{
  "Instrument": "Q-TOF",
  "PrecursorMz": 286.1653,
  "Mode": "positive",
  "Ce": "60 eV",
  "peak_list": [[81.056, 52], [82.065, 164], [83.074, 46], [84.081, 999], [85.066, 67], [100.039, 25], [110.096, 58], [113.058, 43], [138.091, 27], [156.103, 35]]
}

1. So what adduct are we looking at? [M+H]+
2. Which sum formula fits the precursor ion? C14H24NO5+
3. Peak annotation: 110.096 C7H12N+, 85.066 C5H9O+, 84.081 C5H10N+, 82.065 C5H8N+, 81.056 C5H7N+
4. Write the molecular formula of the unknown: C14H23NO5
5. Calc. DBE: 4
6. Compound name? 2-methyl-1-{2-[(oxolan-2-yl)methoxy]propanoyl}pyrrolidine-2-carboxylic acid
7. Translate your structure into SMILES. CC(OCC1CCCO1)C(=O)N1CCCC1(C)C(=O)O
